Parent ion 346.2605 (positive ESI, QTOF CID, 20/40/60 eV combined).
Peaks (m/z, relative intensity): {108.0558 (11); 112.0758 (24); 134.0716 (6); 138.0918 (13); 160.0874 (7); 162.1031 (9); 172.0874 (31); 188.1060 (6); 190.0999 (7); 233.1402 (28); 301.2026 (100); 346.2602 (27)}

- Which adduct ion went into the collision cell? [M+H]+
- Which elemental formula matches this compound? C19H31N5O
- Structure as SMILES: CN(C)CCN(C(=O)C1CCN(c2ncccn2)CC1)C1CCCC1
